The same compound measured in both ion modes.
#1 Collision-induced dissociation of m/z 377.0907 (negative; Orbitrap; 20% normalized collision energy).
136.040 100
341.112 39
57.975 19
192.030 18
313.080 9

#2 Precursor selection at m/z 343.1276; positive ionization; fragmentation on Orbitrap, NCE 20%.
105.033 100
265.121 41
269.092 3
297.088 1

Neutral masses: 342.1213 from 377.0907 as [M+Cl]-; 342.1203 from 343.1276 as [M+H]+.
formula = C18H18N2O5
fragments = from the [M+H]+ precursor, 269.092 C15H13N2O3+, 105.033 C7H5O+
class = Organic acids and derivatives > Carboxylic acids and derivatives > Amino acids, peptides, and analogues
smiles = CCOC(=O)C(Cc1ccc([N+](=O)[O-])cc1)NC(=O)c1ccccc1
